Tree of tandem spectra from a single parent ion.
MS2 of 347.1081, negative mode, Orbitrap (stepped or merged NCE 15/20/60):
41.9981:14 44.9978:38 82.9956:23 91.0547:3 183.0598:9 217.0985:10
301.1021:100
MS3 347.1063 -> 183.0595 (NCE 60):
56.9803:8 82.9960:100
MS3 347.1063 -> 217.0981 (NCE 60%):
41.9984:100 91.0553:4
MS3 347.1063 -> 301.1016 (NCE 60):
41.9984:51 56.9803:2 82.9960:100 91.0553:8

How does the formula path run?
C17H19N2O4S- -(C9H8O3)-> C8H11N2OS-
C17H19N2O4S- -(C5H6O2S)-> C12H13N2O2-
C17H19N2O4S- -(CH2O2)-> C16H17N2O2S-
adduct: [M+HCOO]-
formula: C16H18N2O2S
smiles: O=C(Cc1ccccc1)NCCCNC(=O)c1cccs1
name: N-{3-[(phenylacetyl)amino]propyl}thiophene-2-carboxamide
